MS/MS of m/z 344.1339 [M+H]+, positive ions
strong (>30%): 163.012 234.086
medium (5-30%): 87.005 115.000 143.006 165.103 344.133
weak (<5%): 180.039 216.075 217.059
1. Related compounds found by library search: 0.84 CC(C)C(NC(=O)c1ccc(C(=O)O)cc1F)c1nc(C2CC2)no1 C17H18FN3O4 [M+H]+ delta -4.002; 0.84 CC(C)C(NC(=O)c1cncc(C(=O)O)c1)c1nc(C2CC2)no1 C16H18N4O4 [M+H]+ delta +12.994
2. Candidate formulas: C10H26N5O2PS2 (+0.2 ppm), C14H16F3N5O2 (+3.0 ppm), C10H23Cl2N7O2 (-7.0 ppm); 57 CHNOPSFCl formulas within 10 ppm
3. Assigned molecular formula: C14H16F3N5O2
4. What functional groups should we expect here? amide, pyrazole, trifluoromethyl
5. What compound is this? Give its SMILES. CC(C)C(NC(=O)c1cc(C(F)(F)F)n[nH]1)c1nc(C2CC2)no1
6. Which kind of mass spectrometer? Bruker timsTOF Pro 2
7. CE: 20/40/60 eV combined
8. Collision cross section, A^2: 177.7
